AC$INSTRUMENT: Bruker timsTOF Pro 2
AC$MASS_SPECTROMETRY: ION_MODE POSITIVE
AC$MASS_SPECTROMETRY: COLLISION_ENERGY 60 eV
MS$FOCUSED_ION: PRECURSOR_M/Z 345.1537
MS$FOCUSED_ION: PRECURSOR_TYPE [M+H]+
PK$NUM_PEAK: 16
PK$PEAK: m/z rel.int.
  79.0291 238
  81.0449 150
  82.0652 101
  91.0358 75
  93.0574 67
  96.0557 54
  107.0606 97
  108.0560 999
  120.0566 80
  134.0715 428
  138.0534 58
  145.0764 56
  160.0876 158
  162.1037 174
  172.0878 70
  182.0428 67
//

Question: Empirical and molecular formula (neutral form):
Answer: C15H19F3N4O2
Question: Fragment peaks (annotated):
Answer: 134.0715 C7H8N3+, 108.0560 C5H6N3+, 82.0652 C5H8N+, 81.0449 C4H5N2+, 79.0291 C4H3N2+
Question: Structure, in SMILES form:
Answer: O=C(C1CCN(c2cnccn2)CC1)N1CCC(O)(C(F)(F)F)C1
